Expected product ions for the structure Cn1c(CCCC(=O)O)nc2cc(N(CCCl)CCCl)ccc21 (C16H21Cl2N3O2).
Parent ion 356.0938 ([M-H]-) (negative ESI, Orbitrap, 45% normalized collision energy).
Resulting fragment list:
**> 30 %** 59.013 [C2H3O2-]
**5–30 %** 197.072 [C12H9N2O-] / 240.076
**≤ 5 %** 41.998
